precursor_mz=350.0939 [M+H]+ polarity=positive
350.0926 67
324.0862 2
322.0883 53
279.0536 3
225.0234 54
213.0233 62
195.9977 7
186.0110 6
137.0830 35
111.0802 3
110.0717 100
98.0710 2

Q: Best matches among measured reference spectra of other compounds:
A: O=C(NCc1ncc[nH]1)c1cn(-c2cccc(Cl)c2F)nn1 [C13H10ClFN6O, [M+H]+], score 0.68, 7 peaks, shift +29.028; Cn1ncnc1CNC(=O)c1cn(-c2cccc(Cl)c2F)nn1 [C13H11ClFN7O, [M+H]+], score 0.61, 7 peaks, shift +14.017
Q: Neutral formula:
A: C14H13ClFN7O
Q: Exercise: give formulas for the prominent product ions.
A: 110.0717 C5H8N3+
Q: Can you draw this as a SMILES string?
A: Cn1ncnc1CCNC(=O)c1cn(-c2cccc(Cl)c2F)nn1
Q: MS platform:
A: Bruker timsTOF Pro 2
Q: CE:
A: 20 eV
Q: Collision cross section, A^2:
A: 183.6
